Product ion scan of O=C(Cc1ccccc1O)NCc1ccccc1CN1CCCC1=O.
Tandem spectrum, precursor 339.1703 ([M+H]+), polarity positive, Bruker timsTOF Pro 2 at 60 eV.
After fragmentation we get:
strong (>30%): 105.0707 [C8H9+]
medium (5-30%): 77.0397 [C6H5+] 79.0557 [C6H7+] 103.0550 [C8H7+] 107.0503 [C7H7O+] 120.0816 [C8H10N+]
weak (<5%): 91.0553 [C7H7+] 93.0708 [C7H9+] 118.0660 [C8H8N+]
CCS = 179.4
